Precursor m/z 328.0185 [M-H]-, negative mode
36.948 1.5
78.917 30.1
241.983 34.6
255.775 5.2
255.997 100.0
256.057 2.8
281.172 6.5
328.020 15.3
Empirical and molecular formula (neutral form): C13H16BrNO4. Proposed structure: CCN(CCC(=O)O)C(=O)c1ccc(Br)cc1OC. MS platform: Bruker timsTOF Pro 2. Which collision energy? 20 eV. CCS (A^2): 178.8.
